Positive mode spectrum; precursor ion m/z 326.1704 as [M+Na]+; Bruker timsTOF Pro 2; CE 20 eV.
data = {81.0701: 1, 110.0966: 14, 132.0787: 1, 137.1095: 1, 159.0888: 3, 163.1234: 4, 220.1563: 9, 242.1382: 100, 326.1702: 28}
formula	C14H21N7O
smiles	Cc1nc(C2(NCc3nnnn3C3CC3)CCCCC2)no1
